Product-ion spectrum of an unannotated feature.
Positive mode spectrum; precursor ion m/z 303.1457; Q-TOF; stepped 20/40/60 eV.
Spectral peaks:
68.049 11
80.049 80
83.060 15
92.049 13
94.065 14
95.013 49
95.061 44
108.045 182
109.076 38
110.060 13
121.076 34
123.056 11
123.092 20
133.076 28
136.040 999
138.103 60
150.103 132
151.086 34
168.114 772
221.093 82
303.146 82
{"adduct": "[M+H]+", "formula": "C15H18N4O3", "smiles": "Cc1nc(O)ccc1C(=O)NC1CCOC1c1cnn(C)c1", "name": "6-hydroxy-2-methyl-N-[(2R,3S)-2-(1-methyl-1H-pyrazol-4-yl)oxolan-3-yl]pyridine-3-carboxamide"}
